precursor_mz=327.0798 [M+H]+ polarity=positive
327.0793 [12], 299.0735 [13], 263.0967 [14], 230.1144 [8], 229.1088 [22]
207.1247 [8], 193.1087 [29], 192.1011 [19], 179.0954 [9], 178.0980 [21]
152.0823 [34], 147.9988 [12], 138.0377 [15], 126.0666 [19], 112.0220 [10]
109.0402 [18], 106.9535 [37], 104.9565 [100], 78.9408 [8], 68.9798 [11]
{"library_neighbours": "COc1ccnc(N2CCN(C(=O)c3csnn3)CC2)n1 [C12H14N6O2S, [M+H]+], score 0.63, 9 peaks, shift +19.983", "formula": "C12H15ClN6OS", "smiles": "n1nsc(Cl)c1CN1CCN(c2nccc(OC)n2)CC1", "instrument": "Bruker timsTOF Pro 2", "collision_energy": "20/40/60 eV combined", "ccs": "173.4"}
